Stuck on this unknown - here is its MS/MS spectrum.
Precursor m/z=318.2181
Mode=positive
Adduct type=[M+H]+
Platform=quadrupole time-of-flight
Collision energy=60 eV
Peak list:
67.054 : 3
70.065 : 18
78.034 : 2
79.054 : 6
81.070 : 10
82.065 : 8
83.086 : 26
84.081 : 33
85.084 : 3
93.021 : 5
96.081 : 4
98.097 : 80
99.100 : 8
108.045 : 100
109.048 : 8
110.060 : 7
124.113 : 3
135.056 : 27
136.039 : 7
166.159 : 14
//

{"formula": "C18H27N3O2", "groups": "amide, methoxy, tertiary amine, pyridine, piperidine", "smiles": "COc1ccnc(C(=O)NC2CCN(CC3CCCC3)CC2)c1"}
